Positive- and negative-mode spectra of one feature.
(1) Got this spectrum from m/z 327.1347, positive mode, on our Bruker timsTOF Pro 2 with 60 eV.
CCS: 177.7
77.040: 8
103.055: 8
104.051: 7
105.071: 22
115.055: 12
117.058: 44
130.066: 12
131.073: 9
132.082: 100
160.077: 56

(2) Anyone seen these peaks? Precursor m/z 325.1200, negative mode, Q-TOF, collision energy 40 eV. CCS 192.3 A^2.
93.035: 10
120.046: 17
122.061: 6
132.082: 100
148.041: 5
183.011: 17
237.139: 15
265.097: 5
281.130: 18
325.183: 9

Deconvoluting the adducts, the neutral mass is 326.1274 from 327.1347 as [M+H]+; 326.1273 from 325.1200 as [M-H]-.
1. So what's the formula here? C18H18N2O4
2. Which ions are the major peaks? from the [M+H]+ precursor, 160.077 C10H10NO+; 132.082 C9H10N+; 130.066 C9H8N+; 117.058 C8H7N+; 115.055 C9H7+
3. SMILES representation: Cc1nc(C2CC2)ccc1C(=O)N1CCc2occc2C1C(=O)O
